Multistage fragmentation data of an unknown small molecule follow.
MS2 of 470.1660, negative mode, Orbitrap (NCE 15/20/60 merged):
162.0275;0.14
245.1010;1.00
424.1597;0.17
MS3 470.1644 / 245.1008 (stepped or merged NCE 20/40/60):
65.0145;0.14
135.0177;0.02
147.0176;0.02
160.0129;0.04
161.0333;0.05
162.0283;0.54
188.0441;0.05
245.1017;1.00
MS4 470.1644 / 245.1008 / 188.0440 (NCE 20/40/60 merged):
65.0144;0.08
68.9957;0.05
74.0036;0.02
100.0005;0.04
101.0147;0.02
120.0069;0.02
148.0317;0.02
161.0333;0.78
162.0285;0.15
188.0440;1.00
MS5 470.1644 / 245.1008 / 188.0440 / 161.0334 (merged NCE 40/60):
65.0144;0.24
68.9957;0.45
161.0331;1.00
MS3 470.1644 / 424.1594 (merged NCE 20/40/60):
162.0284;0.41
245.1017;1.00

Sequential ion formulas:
C20H23F3N5O5-, minus CH2O2 gives C19H21F3N5O3-
{"adduct": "[M+HCOO]-", "formula": "C19H22F3N5O3", "smiles": "COc1ccc(NC(=O)N2CCC(Nc3cc(C(F)(F)F)ncn3)CC2)cc1OC"}
